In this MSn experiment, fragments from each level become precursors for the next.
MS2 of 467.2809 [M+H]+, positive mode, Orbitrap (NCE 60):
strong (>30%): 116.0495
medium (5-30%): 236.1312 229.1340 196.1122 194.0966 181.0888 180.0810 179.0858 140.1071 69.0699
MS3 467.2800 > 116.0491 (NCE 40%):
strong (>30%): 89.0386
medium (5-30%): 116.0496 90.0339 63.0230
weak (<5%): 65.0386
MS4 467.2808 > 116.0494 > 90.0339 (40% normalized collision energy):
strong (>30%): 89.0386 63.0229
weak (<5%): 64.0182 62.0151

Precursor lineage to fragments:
C30H35N4O+ -(C22H29N3O)-> C8H6N+ -(C2H2)-> C6H4N+
Q: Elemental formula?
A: C30H34N4O
Q: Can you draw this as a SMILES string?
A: N#Cc1ccc(CNC(=O)CCCCCN2CCN(c3ccccc3-c3ccccc3)CC2)cc1
